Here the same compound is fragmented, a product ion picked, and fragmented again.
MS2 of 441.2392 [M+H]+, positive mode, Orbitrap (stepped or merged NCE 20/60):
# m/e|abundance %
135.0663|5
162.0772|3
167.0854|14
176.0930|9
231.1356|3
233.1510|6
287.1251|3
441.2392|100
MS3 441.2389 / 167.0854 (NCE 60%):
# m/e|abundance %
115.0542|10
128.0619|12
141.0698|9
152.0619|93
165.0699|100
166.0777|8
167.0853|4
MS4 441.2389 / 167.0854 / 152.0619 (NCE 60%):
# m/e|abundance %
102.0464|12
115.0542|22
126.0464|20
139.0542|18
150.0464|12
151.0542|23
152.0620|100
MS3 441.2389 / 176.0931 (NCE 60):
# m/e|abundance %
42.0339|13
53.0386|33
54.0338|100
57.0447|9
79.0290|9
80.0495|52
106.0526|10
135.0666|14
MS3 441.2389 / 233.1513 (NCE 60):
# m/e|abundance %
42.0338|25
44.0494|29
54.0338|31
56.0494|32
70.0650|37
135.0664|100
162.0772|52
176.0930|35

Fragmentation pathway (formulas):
C26H29N6O+, minus C13H18N6O gives C13H11+, minus CH3 gives C12H8+
C26H29N6O+, minus C18H19NO gives C8H10N5+
C26H29N6O+, minus C15H12O gives C11H17N6+
formula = C26H28N6O
smiles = Cc1nnc2ccc(N3CCCN(C(=O)CC(c4ccccc4)c4ccccc4)CC3)nn12
